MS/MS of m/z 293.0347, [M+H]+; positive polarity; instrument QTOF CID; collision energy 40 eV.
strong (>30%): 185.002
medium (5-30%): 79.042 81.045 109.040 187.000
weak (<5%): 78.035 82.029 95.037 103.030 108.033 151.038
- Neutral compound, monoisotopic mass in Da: 292.0266
- Which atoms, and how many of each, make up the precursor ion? C11H9N4O4S+
- Which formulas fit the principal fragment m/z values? 109.040 C5H5N2O+, 79.042 C5H5N+
- The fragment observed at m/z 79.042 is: C5H5N+
- What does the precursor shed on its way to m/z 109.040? C6H4N2O3S
- Based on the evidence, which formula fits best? C11H8N4O4S
- Rings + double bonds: 10
- Substructures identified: sulfonamide; pyridine; furan
- Structure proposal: O=S(=O)(Nc1nnc(-c2ccco2)o1)c1cccnc1
- What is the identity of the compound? N-[5-(furan-2-yl)-1,3,4-oxadiazol-2-yl]pyridine-3-sulfonamide
